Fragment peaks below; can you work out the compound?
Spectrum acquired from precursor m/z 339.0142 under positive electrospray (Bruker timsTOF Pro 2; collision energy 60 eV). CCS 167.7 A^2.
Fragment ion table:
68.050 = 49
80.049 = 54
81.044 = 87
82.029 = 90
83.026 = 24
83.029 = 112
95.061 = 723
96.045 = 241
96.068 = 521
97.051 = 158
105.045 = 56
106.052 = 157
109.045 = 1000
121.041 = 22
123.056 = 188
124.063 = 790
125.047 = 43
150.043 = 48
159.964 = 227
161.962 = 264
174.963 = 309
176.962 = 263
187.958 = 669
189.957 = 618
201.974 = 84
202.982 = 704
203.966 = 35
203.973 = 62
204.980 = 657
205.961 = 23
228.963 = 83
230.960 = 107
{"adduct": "[M+H]+", "formula": "C14H12BrFN2O2", "smiles": "c1c(NC(=O)Cc2ccccc2F)cn(C)c(=O)c1Br", "name": "N-(5-bromo-1-methyl-6-oxo-1,6-dihydropyridin-3-yl)-2-(2-fluorophenyl)acetamide"}
